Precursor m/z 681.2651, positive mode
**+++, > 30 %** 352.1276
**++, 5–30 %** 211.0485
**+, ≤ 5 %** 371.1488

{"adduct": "[2M+Na]+", "formula": "C17H19N3O4", "precursor_ion": "C34H38N6NaO8+", "smiles": "COC1CN(C(=O)c2ccn(-c3ccccc3)n2)C(C)(C(=O)O)C1", "instrument": "Bruker timsTOF Pro 2", "collision_energy": "40 eV", "ccs": "256.4"}
